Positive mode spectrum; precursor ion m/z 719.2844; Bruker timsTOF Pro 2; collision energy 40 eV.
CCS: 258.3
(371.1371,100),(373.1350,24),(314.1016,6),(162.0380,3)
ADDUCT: [2M+Na]+
NEUTRAL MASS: 348.1465
FORMULA: C16H21ClN6O
GROUPS: urea; benzene ring; piperidine; aryl chloride
NAME: 4-(4-chlorophenyl)-4-methyl-N-[(2-methyl-2H-1,2,3,4-tetrazol-5-yl)methyl]piperidine-1-carboxamide
SMILES: Cn1nnc(CNC(=O)N2CCC(C)(c3ccc(Cl)cc3)CC2)n1
